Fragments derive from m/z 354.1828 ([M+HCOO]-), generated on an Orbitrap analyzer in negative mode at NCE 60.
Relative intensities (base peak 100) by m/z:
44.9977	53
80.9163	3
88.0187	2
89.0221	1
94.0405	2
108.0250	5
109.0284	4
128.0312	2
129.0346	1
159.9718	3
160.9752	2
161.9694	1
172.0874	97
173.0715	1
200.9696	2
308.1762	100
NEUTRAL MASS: 309.1841
PRECURSOR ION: C20H24N3O3-
FRAGMENTS: 308.1762 C19H22N3O-; 172.0874 C10H10N3-
NEUTRAL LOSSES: CH2O2 (formic acid from the adduct) to 308.1762
FORMULA: C19H23N3O
RDBE: 10
CLASS: Organoheterocyclic compounds > Diazanaphthalenes > Benzodiazines
GROUPS: amide; benzene ring
SMILES: Cc1nc2ccc(NC(=O)CC3CC4CCC3C4)cc2nc1C
